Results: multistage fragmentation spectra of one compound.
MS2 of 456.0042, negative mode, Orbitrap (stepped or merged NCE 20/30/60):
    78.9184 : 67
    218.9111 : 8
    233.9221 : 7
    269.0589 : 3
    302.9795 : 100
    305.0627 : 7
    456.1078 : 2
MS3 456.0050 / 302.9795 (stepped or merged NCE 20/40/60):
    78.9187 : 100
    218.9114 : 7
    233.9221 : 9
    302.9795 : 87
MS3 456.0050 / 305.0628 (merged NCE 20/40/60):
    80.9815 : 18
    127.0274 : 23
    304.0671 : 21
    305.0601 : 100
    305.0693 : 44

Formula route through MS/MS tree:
C17H19BrN3O3S2-, minus C7H7NOS gives C10H12BrN2O2S-
How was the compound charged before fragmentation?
[M-H]-
Empirical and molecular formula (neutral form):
C17H20BrN3O3S2
Give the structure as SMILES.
CC(NC(=O)N1CCN(S(=O)(=O)c2cccc(Br)c2)CC1)c1cccs1
